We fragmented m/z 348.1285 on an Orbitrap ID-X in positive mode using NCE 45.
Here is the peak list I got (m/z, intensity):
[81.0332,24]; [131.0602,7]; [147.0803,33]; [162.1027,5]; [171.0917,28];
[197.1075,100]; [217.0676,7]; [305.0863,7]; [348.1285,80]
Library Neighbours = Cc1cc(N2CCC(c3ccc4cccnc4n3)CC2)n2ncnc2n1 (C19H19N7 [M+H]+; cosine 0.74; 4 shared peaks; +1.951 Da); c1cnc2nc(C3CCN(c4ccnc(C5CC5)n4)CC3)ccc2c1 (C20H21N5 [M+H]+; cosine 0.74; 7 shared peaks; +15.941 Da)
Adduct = [M+H]+
Neutral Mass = 347.1205
Formula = C19H17N5S
Precursor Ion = C19H18N5S+
Fragments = 305.0863 C17H13N4S+; 217.0676 C11H11N3S+; 197.1075 C13H13N2+; 171.0917 C11H11N2+; 131.0602 C8H7N2+
Groups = pyridine, piperidine, thiazole
Smiles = c1cnc2nc(C3CCN(c4nc5cnccc5s4)CC3)ccc2c1
